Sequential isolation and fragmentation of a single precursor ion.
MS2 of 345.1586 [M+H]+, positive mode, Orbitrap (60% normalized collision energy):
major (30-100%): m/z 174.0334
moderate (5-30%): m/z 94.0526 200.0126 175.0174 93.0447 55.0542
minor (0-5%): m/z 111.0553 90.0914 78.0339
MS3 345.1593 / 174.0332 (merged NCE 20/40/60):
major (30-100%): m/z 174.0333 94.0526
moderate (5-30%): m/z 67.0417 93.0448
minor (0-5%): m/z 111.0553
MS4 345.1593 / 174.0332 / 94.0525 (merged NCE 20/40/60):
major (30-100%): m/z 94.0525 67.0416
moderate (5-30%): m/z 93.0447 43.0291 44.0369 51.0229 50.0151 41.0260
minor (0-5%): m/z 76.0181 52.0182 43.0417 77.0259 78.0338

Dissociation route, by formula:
C14H25N4O4S+, minus C9H17NO2 gives C5H8N3O2S+, minus H2NO2S gives C5H6N2+
Formula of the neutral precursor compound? C14H24N4O4S
2D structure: CCC(CO)NC(=O)Nc1ccc(S(=O)(=O)NC(C)(C)C)cn1
